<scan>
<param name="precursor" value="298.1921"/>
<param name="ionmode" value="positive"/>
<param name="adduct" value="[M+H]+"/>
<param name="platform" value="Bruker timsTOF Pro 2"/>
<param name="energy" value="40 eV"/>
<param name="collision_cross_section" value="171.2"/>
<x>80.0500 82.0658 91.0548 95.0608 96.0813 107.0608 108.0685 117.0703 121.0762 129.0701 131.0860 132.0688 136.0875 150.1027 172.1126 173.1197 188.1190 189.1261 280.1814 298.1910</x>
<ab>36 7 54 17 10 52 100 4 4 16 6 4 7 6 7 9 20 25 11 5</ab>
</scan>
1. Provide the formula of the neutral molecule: C18H23N3O
2. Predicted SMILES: n1ccc(CN2CCCC(CO)(c3ccccc3)C2)cc1N
